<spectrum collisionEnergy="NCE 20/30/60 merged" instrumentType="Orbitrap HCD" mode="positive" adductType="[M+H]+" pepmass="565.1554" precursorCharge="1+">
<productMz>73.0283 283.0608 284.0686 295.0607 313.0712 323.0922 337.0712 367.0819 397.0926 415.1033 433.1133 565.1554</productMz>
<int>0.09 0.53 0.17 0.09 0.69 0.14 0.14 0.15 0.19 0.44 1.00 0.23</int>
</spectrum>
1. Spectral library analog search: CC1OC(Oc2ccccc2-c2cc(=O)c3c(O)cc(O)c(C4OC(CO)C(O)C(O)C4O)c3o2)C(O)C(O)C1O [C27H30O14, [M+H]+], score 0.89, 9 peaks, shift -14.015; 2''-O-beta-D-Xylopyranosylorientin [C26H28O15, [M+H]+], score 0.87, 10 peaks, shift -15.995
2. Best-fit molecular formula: C26H28O14
3. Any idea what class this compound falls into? Phenylpropanoids and polyketides > Isoflavonoids > Isoflavonoid C-glycosides
4. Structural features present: phenol; alcohol; glycoside; benzene ring
5. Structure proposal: O=c1c(-c2ccc(O)cc2)coc2c(C3OC(CO)C(O)C(OC4OCC(O)C(O)C4O)C3O)c(O)cc(O)c12
